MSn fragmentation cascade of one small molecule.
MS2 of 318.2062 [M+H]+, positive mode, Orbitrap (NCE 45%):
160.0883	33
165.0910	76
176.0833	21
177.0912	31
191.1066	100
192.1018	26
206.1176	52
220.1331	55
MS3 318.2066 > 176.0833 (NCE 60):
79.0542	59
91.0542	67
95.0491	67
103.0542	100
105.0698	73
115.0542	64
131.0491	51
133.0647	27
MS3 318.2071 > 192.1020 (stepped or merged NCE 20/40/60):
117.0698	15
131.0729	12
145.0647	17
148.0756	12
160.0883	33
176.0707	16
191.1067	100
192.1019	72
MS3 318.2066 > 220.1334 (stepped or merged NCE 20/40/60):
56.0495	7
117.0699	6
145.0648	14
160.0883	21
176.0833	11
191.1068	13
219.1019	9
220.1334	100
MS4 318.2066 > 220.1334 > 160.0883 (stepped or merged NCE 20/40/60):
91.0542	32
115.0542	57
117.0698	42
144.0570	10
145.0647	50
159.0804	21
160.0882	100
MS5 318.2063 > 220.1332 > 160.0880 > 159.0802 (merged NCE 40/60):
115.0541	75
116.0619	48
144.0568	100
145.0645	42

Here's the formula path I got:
C19H28NO3+ -(C8H16NO)-> C11H12O2+
C19H28NO3+ -(C8H14O)-> C11H14NO2+
C19H28NO3+ -(C6H10O)-> C13H18NO2+ -(C2H6NO)-> C11H12O+ -(H)-> C11H11O+
- Elemental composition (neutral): C19H27NO3
- Class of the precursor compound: Tetrahydroisoquinolines
- Candidate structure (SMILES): COc1cc2c(cc1OC)C1CC(=O)C(CC(C)C)CN1CC2
- Which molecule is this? Tetrabenazine
